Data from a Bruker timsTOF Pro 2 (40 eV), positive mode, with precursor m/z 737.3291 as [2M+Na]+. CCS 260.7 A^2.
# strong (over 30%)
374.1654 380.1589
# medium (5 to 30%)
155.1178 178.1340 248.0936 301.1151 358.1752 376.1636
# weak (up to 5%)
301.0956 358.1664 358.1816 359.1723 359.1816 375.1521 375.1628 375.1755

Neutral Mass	357.1689
Precursor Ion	C38H46N6NaO8+
Fragments	380.1589 C19H23N3NaO4+; 301.0956 C17H14N2NaO2+; 178.1340 C10H16N3+; 155.1178 C8H15N2O+
Formula	C19H23N3O4
Rdbe	10
Groups	amide; benzene ring; pyrazole
Smiles	C1COc2c(cccc2C(=O)NC2CCOC2c2c(C)nn(C)c2C)O1
Name	N-[(2R,3S)-2-(1,3,5-trimethyl-1H-pyrazol-4-yl)oxolan-3-yl]-2,3-dihydro-1,4-benzodioxine-5-carboxamide
